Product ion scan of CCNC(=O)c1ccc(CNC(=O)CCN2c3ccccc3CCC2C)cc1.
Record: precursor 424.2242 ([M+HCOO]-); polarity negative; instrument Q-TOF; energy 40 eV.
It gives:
217.1365	100	C13H17N2O-
146.0987	11	C10H12N-
146.0930	8
378.2196	7	C23H28N3O2-
